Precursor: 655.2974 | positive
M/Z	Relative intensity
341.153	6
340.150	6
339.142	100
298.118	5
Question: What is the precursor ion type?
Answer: [2M+Na]+
Question: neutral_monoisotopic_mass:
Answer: 316.1535
Question: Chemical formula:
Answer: C16H20N4O3
Question: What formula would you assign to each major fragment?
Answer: 339.142 C16H20N4NaO3+; 298.118 C16H16N3O3+
Question: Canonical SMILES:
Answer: c1cc(OC)ccc1CN1CCCN(c2nnc(C)o2)CC1=O
Question: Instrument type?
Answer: Bruker timsTOF Pro 2
Question: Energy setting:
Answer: 60 eV
Question: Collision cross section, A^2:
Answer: 249.6
